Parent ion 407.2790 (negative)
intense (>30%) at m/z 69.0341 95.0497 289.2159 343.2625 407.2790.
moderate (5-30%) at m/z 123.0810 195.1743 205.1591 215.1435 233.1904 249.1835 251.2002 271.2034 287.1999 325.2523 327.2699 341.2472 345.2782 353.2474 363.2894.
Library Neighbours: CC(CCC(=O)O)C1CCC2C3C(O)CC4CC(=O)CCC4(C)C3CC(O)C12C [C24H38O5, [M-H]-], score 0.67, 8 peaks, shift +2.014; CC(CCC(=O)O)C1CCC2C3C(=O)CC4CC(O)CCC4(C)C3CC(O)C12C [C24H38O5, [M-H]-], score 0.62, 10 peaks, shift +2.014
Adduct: [M-H]-
Neutral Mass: 408.2876
Formula: C24H40O5
Neutral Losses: CO2 (carbon dioxide) to 363.2894
Np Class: Terpenoids / Steroids
Smiles: CC(CCC(=O)O)C1CCC2C3C(O)CC4CC(O)CCC4(C)C3CC(O)C12C
Reported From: Homo sapiens, Caenorhabditis elegans
Instrument: Orbitrap ID-X
Collision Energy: NCE 60
